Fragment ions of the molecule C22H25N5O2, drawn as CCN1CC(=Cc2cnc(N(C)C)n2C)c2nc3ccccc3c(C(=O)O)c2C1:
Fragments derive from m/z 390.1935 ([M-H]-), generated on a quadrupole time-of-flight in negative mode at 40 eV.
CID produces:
154.0665:2 167.0606:3 193.0772:7 194.0861:4 206.0848:3 221.1105:6 289.1432:4 301.1340:5 302.1397:22 303.1480:3 316.1487:6 316.1598:11 317.1641:24 318.1717:3 331.1812:31 346.2038:100
CCS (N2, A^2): 234.1
